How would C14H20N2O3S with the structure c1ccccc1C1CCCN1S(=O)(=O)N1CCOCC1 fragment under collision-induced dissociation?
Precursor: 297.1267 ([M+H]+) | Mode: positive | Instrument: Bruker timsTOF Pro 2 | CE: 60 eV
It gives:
- > 30 %: 77.0386 [C6H5+] 91.0544 [C7H7+] 115.0546 [C9H7+]
- 5–30 %: 103.0544 [C8H7+] 104.0502 [C7H6N+] 116.0619 [C9H8+] 117.0697 [C9H9+] 127.0546 [C10H7+] 128.0625 [C10H8+] 129.0699 [C10H9+] 131.0858 [C10H11+]
- ≤ 5 %: 146.0969 [C10H12N+]
CCS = 155.5
